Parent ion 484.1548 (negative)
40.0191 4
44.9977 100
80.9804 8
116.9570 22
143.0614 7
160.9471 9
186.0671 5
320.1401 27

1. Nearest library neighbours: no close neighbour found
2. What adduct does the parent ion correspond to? [M+HCOO]-
3. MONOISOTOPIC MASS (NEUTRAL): 439.1566
4. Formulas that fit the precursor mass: C23H25N3O4S (0.0 ppm), C13H23F2N9O4S (+1.0 ppm), C23H23ClFN5O (-2.1 ppm); 99 CHNOPSFCl formulas within 5 ppm
5. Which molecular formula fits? C23H25N3O4S
6. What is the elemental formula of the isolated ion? C24H26N3O6S-
7. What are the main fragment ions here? 320.1401 C19H18N3O2-, 186.0671 C10H8N3O-, 143.0614 C9H7N2-, 40.0191 C2H2N-
8. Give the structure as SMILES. COc1ccc(CCNC(=O)c2cc(-c3ccccc3)n(C3CCS(=O)(=O)C3)n2)cc1
9. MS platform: Orbitrap ID-X, MSn scans merged into one pseudo-MS2
10. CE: stepped or merged NCE 15/20/40/60
